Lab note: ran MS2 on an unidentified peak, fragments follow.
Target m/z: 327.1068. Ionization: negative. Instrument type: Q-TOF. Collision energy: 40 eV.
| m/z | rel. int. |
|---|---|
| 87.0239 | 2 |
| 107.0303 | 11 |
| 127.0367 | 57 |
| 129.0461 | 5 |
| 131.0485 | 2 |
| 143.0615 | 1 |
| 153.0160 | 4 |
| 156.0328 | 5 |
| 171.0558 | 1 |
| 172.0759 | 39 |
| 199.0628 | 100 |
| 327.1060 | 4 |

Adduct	[M-H]-
Formula	C17H14F2N4O
Smiles	Cc1n[nH]c(-c2ccc(NC(=O)Cc3ccc(F)c(F)c3)cc2)n1
